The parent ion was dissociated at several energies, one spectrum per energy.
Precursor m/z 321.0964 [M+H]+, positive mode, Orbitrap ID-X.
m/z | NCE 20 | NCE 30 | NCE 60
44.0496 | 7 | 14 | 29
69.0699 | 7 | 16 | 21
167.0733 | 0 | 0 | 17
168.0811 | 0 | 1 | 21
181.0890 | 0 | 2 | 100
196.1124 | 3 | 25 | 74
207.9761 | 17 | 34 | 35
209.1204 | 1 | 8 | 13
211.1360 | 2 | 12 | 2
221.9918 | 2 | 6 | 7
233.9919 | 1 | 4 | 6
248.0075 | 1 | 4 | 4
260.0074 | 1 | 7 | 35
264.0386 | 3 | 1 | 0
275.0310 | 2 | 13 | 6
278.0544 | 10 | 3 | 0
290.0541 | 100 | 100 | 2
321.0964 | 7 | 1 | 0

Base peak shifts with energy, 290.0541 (C15H17BrN+) first, then 181.0890 (C13H11N+) at the top of the ramp.
Major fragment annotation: 290.0541 C15H17BrN+, 275.0310 C14H14BrN+, 260.0074 C13H11BrN+, 211.1360 C15H17N+, 209.1204 C15H15N+, 207.9761 C9H7BrN+, 196.1124 C14H14N+, 181.0890 C13H11N+. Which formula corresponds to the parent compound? C16H21BrN2. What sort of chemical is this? Organoheterocyclic compounds > Indoles and derivatives > Tryptamines and derivatives. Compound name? desformylflustrabromine. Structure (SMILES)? C=CC(C)(C)c1[nH]c2cc(Br)ccc2c1CCNC. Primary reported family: Flustridae.
